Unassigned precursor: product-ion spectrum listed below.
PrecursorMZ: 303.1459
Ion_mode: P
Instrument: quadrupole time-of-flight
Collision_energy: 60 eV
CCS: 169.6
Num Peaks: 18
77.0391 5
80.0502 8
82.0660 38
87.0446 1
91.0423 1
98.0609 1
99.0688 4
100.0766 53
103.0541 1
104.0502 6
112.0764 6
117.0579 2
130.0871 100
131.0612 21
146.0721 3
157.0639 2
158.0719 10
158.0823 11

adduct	[M+H]+
formula	C15H18N4O3
smiles	COC(=O)C1CC(O)CN1Cc1ncnn1-c1ccccc1
